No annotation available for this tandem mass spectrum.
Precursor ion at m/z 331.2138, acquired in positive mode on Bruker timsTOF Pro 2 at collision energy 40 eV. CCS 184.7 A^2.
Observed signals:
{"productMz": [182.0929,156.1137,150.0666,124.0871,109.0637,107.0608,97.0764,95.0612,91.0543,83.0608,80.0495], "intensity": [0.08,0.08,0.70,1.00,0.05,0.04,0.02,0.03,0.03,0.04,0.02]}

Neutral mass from [M+H]+: 331.2138 - 1.0073 = 330.2065 Da.
Filtering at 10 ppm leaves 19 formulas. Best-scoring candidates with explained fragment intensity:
C11H26N10S +0.8 ppm, 100%
C16H31N2O3P -2.1 ppm, 100%
C18H26N4O2 +2.9 ppm, 100%
C13H27ClN8 +5.5 ppm, 100%
Candidates C18H26N4O2 and C11H26N10S share identical fragment coverage; final call C18H26N4O2 (+2.9 ppm, RDBE 8).
Interpreting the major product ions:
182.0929 C8H12N3O2+, loss of C10H15N
156.1137 C7H14N3O+, loss of C11H13NO
150.0666 C7H8N3O+, loss of C11H19NO
124.0871 C6H10N3+, loss of C12H17NO2
107.0608 C6H7N2+, loss of C12H20N2O2
Q: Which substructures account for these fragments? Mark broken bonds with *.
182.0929 *C(=O)Nc1cc(CCOC)nn1C
156.1137 *Nc1cc(CCOC)nn1C
150.0666 *CCc1cc(NC(*)=O)n(C)n1
124.0871 *CCc1cc(N*)n(C)n1
Hence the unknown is COCCc1cc(NC(=O)NCC(C)(C)c2ccccc2)n(C)n1, corresponding to C18H26N4O2.
